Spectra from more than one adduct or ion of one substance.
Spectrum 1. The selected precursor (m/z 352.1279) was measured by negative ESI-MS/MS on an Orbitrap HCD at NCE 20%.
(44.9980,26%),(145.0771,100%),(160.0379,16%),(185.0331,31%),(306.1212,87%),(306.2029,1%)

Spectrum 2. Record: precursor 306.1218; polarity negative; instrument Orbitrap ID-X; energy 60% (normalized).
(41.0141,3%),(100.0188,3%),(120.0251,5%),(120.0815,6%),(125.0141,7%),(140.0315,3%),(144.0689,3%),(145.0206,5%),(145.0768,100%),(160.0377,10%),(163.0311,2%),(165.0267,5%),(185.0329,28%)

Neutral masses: 307.1297 from 352.1279 as [M+HCOO]-, 307.1291 from 306.1218 as [M-H]-.
Question: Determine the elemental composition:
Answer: C16H16F3N3
Question: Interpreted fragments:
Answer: from the [M+HCOO]- precursor, 306.1212 C16H15F3N3-; 185.0331 C8H4F3N2-; 145.0771 C9H9N2-
Question: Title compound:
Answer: 1A-116
Question: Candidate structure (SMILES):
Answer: Cc1cc(C)cc(NC(N)=Nc2ccccc2C(F)(F)F)c1
